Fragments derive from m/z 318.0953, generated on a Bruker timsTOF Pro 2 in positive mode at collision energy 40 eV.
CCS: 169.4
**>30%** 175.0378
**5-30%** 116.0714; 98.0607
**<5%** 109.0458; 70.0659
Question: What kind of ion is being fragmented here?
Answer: [M+H]+
Question: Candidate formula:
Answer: C14H14F3NO4
Question: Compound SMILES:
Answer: O=C(O)C1CCN(C(=O)Cc2ccc(OC(F)(F)F)cc2)C1
